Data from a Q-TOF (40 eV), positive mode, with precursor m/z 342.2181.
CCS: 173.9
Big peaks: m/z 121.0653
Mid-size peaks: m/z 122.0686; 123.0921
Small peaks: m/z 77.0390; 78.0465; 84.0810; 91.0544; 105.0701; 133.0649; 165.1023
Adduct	[M+H]+
Formula	C20H27N3O2
Fragments	123.0921 C7H11N2+, 121.0653 C8H9O+
Diagnostic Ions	121.0653 = methoxybenzyl; 77.0390 = phenyl
Groups	amide; methoxy; benzene ring; pyrazole
Smiles	COc1ccc(CN(C(=O)CCc2c(C)nn(C)c2C)C2CC2)cc1
